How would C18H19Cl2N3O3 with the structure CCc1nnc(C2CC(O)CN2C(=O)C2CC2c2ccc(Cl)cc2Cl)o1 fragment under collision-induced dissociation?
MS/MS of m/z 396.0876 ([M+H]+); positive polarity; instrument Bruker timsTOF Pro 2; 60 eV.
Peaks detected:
68.051; 5 "C4H6N+" | 86.061; 12 "C4H8NO+" | 99.056; 2 "C4H7N2O+" | 115.055; 29 "C9H7+" | 143.050; 6 "C10H7O+" | 149.016; 16 "C9H6Cl+" | 150.023; 12 "C9H7Cl+" | 158.977; 2 "C7H5Cl2+" | 177.011; 3 "C10H6ClO+" | 178.019; 100
Collision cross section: 193.1
